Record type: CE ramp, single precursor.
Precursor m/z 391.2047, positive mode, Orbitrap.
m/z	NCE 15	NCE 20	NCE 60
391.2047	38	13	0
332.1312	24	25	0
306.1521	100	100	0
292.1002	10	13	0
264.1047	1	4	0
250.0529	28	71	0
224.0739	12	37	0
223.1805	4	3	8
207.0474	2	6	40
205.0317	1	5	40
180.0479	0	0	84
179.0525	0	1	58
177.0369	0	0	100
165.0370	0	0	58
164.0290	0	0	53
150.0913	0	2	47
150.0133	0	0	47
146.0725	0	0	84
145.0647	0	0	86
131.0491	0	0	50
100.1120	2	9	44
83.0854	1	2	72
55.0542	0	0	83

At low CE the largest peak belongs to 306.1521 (C17H24NO2S+); by high CE, 177.0369 (C10H9OS+) is largest.
{"adduct": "[M+H]+", "fragments": "332.1312 C18H22NO3S+, 306.1521 C17H24NO2S+, 292.1002 C15H18NO3S+, 250.0529 C12H12NO3S+, 224.0739 C11H14NO2S+, 207.0474 C11H11O2S+, 205.0317 C11H9O2S+, 180.0479 C9H10NOS+", "formula": "C21H30N2O3S", "smiles": "COc1ccccc1C1C(C(=O)NC(C)C)SCC(=O)N1C1CCCCC1"}
